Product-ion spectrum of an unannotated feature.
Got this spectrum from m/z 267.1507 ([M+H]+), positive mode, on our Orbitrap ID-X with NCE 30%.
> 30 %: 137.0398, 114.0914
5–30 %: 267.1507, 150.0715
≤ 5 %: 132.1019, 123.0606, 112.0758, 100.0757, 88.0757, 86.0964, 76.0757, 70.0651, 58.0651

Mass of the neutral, [M+H]+ basis: 267.1507 - 1.0073 = 266.1434 Da
5 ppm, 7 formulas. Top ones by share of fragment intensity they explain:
C7H19FN8S -1.2 ppm, 3%
C14H19FN2O2 +1.4 ppm, 100%
C11H20F2N2O3 -2.9 ppm, 35%
Result: C14H19FN2O2 explains the most MS/MS signal at +1.4 ppm, RDBE 6.
Working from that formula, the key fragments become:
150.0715 C9H9FN+, loss of C5H11NO2
137.0398 C8H6FO+, loss of C6H14N2O
114.0914 C6H12NO+, loss of C8H8FNO
100.0757 C5H10NO+, loss of C9H10FNO; methylene-morpholinium
Each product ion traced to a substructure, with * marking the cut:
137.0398 *C(=O)c1ccc(F)c(C)c1
114.0914 *CC1CN(C)CCO1
100.0757 *C1CN(C)CCO1
Taken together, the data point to Cc1cc(C(=O)NCC2CN(C)CCO2)ccc1F (C14H19FN2O2).
